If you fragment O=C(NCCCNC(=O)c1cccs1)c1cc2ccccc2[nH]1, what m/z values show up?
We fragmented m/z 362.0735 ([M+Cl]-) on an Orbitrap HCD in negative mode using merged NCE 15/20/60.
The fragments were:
41.9980 (20, CNO-), 82.9955 (13, C4H3S-), 116.0499 (5, C8H6N-), 199.0867 (5, C12H11N2O-), 326.0963 (100, C17H16N3O2S-), 362.0728 (24)
